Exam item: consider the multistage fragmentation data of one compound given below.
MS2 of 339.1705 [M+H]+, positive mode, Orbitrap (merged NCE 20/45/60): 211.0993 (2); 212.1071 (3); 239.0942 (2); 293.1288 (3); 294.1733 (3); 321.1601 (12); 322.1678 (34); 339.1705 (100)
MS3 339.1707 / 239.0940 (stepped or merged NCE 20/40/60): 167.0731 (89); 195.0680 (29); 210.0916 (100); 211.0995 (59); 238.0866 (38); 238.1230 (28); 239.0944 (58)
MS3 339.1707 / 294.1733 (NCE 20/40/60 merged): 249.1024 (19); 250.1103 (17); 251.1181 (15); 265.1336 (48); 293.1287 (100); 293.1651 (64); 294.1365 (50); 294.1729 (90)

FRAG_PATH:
C20H23N2O3+, minus C5H10NO gives C15H13NO2+
C20H23N2O3+, minus CHO2 gives C19H22N2O+
Which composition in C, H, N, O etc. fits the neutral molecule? C20H22N2O3
2D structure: COc1ccc2c(c1)N1C(=O)CC34C=CC[N+]5([O-])CCC2C(CC3)C145
